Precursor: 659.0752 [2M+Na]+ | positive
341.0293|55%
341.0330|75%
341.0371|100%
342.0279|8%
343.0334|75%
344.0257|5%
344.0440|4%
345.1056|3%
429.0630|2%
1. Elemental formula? C12H15ClN2O4S
2. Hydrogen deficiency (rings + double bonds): 6
3. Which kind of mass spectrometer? Bruker timsTOF Pro 2
4. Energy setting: 20 eV
5. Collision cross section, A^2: 237.5
